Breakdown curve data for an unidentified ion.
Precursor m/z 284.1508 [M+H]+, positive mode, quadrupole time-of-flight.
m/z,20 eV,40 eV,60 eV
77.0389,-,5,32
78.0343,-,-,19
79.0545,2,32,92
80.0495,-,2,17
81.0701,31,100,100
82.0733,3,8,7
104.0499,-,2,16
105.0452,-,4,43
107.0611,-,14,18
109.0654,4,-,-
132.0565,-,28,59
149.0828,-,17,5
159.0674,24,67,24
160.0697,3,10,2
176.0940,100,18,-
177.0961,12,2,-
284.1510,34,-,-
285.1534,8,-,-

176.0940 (C8H10N5+) dominates at low energy and 81.0701 (C6H9+) at high energy.
Formula	C15H17N5O
Smiles	O=C(NCc1cccnc1-n1cncn1)C1CC=CCC1
